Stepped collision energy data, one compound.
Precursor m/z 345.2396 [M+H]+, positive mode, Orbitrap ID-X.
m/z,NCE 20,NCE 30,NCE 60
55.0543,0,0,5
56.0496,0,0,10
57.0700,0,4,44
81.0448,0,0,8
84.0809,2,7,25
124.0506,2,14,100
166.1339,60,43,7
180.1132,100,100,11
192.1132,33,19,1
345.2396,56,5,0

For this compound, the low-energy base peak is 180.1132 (C9H14N3O+) and the high-energy base peak is 124.0506 (C5H6N3O+).
{"fragments": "192.1132 C10H14N3O+; 180.1132 C9H14N3O+; 166.1339 C9H16N3+; 124.0506 C5H6N3O+; 84.0809 C5H10N+; 57.0700 C4H9+; 56.0496 C3H6N+", "formula": "C18H28N6O", "smiles": "Cc1c(NC(=O)N2CCC(c3ccnn3C)CC2)cnn1CC(C)C"}
